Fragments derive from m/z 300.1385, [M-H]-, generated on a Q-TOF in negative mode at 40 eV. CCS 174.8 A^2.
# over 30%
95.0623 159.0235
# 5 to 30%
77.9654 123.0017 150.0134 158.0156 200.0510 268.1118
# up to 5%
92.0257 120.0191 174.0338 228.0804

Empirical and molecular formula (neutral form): C13H23N3O3S
PRECURSOR_FORMULA: C13H22N3O3S-
IHD? 4
What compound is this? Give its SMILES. CC1(OC)CC(NS(=O)(=O)c2cnn(CC)c2)C1(C)C
